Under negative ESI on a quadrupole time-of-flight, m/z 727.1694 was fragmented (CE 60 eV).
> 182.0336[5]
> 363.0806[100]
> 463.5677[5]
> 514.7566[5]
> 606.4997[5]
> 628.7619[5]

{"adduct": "[2M-H]-", "formula": "C17H17FN2O4S"}
